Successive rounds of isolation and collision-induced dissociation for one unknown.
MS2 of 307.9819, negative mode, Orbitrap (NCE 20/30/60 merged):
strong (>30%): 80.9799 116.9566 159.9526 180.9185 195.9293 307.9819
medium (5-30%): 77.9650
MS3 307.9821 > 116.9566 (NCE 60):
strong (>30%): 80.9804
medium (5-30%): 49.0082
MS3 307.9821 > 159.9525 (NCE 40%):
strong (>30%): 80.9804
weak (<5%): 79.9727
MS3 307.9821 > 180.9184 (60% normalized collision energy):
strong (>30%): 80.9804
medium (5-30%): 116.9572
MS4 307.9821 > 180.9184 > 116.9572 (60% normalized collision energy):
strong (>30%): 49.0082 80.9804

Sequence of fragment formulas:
C10H11ClNO4S2- -(C6H9NO4S)-> C4H2ClS-
C10H11ClNO4S2- -(C6H9ClO2)-> C4H2NO2S2-
C10H11ClNO4S2- -(C6H9NO2)-> C4H2ClO2S2- -(O2S)-> C4H2ClS-
ADDUCT: [M-H]-
FORMULA: C10H12ClNO4S2
SMILES: O=C(O)C1(NS(=O)(=O)c2ccc(Cl)s2)CCCC1
